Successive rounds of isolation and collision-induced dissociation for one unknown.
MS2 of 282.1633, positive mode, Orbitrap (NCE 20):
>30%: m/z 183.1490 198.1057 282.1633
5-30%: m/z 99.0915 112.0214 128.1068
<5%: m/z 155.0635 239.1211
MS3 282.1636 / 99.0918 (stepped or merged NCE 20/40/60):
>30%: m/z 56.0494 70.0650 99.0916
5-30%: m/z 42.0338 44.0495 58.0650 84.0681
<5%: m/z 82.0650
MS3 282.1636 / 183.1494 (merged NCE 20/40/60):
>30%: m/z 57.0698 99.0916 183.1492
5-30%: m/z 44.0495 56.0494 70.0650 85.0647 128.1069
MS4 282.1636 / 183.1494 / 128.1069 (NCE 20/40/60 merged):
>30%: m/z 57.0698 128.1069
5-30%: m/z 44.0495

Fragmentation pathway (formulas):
C14H24N3OS+, minus C9H13NOS gives C5H11N2+
C14H24N3OS+, minus C4H5NS gives C10H19N2O+, minus C3H5N gives C7H14NO+
Question: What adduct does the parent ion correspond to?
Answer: [M+H]+
Question: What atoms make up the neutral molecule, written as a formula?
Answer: C14H23N3OS
Question: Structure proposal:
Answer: CCCCC(=O)N1CCN(Cc2nc(C)cs2)CC1
